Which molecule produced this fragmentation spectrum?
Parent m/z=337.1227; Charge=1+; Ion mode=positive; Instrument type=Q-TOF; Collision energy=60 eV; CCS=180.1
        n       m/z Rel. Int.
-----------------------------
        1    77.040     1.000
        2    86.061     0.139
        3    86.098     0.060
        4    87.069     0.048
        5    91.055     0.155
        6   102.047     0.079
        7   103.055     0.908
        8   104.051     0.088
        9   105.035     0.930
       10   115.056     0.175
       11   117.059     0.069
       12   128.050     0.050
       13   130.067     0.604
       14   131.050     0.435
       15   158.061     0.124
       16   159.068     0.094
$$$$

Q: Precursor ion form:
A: [M+H]+
Q: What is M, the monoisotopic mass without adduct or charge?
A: 336.1144
Q: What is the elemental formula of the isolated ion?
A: C16H21N2O4S+
Q: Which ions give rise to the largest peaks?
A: 159.068 C10H9NO+; 158.061 C10H8NO+; 130.067 C9H8N+; 128.050 C9H6N+; 117.059 C8H7N+; 86.098 C5H12N+; 86.061 C4H8NO+; 77.040 C6H5+
Q: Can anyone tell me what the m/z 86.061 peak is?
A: C4H8NO+
Q: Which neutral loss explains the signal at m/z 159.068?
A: C6H12NO3S
Q: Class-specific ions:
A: 77.040 = phenyl
Q: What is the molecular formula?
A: C16H20N2O4S
Q: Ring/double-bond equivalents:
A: 8
Q: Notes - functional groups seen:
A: amide, sulfone, benzene ring
Q: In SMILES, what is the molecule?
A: CCCNC(=O)C(C)S(=O)(=O)Cc1cc(-c2ccccc2)on1
